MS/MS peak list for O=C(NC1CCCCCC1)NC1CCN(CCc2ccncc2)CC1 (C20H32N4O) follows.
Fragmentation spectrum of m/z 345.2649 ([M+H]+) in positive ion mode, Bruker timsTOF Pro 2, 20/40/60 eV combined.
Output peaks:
m/z=70.066 height=9
m/z=106.066 height=4
m/z=113.108 height=13
m/z=139.088 height=5
m/z=189.140 height=3
m/z=209.166 height=2
m/z=232.146 height=19
m/z=252.209 height=100
m/z=345.266 height=24
